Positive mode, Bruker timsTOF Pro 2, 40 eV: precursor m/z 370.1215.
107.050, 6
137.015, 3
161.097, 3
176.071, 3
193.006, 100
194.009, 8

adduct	[M+H]+
neutral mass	369.1132
candidate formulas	C21H20ClNO3 (+2.9 ppm), C27H15NO (-3.1 ppm), C10H20ClN7O6 (-5.8 ppm), C11H23F4N3O2S2 (-6.9 ppm); 106 CHNOPSFCl formulas within 10 ppm
formula	C21H20ClNO3
groups	amide; phenol; benzene ring; piperidine; furan; aryl chloride
smiles	Cc1c(C(=O)N2CCC(c3ccc(O)cc3)CC2)oc2ccc(Cl)cc12
name	4-[1-(5-chloro-3-methyl-1-benzofuran-2-carbonyl)piperidin-4-yl]phenol
